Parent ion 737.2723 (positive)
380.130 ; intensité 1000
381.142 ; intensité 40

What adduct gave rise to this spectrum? [2M+Na]+. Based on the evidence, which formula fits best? C15H18F3N5O2. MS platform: Bruker timsTOF Pro 2. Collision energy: 20 eV. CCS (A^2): 256.9.
